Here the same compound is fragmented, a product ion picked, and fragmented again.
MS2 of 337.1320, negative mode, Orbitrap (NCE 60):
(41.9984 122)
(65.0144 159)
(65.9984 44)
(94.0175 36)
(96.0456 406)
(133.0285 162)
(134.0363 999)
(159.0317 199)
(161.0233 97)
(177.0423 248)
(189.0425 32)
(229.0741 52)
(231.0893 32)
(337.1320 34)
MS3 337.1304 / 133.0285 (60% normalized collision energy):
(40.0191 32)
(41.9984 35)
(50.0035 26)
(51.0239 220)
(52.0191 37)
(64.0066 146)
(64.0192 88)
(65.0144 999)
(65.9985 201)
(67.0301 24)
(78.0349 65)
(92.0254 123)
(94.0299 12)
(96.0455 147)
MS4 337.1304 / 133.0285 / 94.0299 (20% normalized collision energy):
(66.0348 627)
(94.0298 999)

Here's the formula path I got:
C18H17N4O3-, minus C12H14NO2 gives C6H3N3O-
- How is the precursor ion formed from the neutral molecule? [M-H]-
- What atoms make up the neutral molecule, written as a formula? C18H18N4O3
- Which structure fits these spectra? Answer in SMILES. O=C(NCC1(C(O)c2ccccc2)CC1)c1c[nH]n2c(=O)ccnc12
